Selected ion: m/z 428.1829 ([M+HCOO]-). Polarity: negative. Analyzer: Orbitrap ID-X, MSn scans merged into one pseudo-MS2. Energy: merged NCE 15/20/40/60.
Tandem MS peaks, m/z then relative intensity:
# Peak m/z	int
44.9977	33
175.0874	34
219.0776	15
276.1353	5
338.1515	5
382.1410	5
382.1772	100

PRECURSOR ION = C22H26N3O6-
FORMULA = C21H25N3O4
GROUPS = amide; lactam; alcohol; methoxy; aniline nitrogen; benzene ring
SMILES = COc1ccccc1CN(CCO)C(=O)c1ccc2c(c1)NC(=O)C(C)N2C
